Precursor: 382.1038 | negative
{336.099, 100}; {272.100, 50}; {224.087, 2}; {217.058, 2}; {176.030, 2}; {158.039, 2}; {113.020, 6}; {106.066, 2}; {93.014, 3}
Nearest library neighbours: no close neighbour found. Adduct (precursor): [M+HCOO]-. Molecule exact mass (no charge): 337.1060. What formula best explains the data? C16H17F2N3OS. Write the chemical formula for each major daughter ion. 336.099 C16H16F2N3OS-; 272.100 C15H12F2N3-. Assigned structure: CS(=O)C1(CNc2ccc(-c3c(F)cccc3F)nn2)CCC1. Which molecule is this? 6-(2,6-difluorophenyl)-N-[(1-methanesulfinylcyclobutyl)methyl]pyridazin-3-amine. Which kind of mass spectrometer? Bruker timsTOF Pro 2. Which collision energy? stepped 20/40/60 eV. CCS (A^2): 193.0.
